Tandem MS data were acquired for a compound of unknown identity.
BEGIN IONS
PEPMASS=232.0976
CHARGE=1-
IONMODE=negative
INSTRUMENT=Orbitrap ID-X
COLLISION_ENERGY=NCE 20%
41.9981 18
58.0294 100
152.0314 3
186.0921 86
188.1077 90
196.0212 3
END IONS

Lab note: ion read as [M-H]-, so M = 232.0976 + 1.0073 = 233.1049 Da.
Accurate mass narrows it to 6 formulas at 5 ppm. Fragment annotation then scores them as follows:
C13H15NO3 -1.4 ppm, 98%
C8H16ClN5O +2.3 ppm, 39%
C7H16N5O2P +3.1 ppm, 98%
C6H15N7OS -4.3 ppm, 39%
Rather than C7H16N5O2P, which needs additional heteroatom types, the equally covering C13H15NO3 is selected (-1.4 ppm, RDBE 7).
Fragment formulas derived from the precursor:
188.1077 C12H14NO-, loss of carbon dioxide (CO2)
186.0921 C12H12NO-, loss of formic acid (or H2O + CO) (CH2O2)
58.0294 C2H4NO-, loss of C11H10O2
41.9981 CNO-, loss of C12H14O2; cyanate
Parts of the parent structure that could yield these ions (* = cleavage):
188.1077 *C1(NC(C)=O)CCCc2ccccc21
186.0921 *C1(NC(C)=O)CCCc2ccccc21
58.0294 *NC(C)=O
Structure: CC(=O)NC1(C(=O)O)CCCc2ccccc21 (C13H15NO3).
